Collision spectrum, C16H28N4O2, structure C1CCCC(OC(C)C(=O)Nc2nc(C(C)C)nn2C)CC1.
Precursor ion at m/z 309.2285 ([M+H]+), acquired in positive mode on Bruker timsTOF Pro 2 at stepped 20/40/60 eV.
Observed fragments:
S > 30 % | 167.130; 213.135
M 5–30 % | 141.114; 151.098; 152.106; 309.229
W ≤ 5 % | 97.076; 97.102; 125.083; 126.090
CCS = 182.0
